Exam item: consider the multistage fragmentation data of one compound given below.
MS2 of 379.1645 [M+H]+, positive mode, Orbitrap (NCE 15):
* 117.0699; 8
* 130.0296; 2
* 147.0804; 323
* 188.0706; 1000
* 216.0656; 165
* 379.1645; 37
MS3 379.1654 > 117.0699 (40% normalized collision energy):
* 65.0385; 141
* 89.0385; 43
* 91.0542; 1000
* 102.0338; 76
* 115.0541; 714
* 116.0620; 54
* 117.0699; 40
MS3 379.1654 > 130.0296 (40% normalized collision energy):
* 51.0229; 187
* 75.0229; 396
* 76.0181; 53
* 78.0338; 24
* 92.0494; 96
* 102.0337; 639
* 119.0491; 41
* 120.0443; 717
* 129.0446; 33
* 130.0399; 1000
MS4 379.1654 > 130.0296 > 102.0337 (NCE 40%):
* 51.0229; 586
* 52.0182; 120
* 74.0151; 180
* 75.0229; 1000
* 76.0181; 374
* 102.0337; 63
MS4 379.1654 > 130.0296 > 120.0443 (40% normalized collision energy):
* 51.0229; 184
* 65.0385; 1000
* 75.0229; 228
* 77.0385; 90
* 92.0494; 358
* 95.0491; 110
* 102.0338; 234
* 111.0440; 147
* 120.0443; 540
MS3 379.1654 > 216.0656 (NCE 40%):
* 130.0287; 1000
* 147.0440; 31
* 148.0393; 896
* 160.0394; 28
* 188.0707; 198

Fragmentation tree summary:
C22H23N2O4+ -(C13H14N2O4)-> C9H9+
C22H23N2O4+ -(C14H19NO3)-> C8H4NO+ -(CO)-> C7H4N+
C22H23N2O4+ -(C10H13NO)-> C12H10NO3+
Q: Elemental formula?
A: C22H22N2O4
Q: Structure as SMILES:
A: CC(C)(C(=O)NCc1cccc2c1CCOC2)N1C(=O)c2ccccc2C1=O
